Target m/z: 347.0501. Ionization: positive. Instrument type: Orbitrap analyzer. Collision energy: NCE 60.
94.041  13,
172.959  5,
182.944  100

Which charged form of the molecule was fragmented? [M+H]+
Based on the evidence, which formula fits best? C15H15BrN4O
What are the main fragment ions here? 182.944 C7H4BrO+
Structure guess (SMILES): O=C(c1ccccc1Br)N1CCN(c2ncccn2)CC1
